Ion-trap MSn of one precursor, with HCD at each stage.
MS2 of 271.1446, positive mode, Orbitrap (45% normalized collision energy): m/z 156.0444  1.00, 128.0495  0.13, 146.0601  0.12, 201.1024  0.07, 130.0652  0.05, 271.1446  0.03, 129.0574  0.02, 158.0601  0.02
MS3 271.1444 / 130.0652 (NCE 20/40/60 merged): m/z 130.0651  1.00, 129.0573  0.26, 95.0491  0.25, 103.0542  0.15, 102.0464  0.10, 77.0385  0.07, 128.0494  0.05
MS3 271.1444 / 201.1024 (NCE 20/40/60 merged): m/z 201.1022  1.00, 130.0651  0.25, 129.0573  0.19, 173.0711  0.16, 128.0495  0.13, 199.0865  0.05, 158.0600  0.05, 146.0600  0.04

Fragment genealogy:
C16H19N2O2+, minus C7H11NO2 gives C9H8N+
C16H19N2O2+, minus C4H6O gives C12H13N2O+
1. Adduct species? [M+H]+
2. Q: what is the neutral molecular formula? C16H18N2O2
3. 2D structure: CCN(C(=O)c1ccc2cccnc2c1)C1CCOC1
